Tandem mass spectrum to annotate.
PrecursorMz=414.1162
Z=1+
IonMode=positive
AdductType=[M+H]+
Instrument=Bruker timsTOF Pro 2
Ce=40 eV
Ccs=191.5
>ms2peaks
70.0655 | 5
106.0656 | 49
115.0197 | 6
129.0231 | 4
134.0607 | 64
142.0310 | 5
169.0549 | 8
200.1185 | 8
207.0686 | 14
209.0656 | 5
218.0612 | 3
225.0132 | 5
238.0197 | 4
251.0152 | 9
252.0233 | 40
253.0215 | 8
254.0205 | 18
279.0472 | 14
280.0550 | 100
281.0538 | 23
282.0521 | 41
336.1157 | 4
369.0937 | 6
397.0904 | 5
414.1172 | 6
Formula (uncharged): C20H20ClN5OS
SMILES: c1c(Cl)cccc1-n1c(SCc2ccc(C(N)=O)cc2)nnc1N1CCCC1
